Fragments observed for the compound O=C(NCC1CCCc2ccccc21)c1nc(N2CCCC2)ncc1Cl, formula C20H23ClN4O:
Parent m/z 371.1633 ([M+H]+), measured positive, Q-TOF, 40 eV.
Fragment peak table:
<pre>
91.055   9;
105.071   6;
117.071   29;
130.078   7;
143.086   6;
145.102   100;
182.048   17;
227.070   2;
371.162   2
</pre>
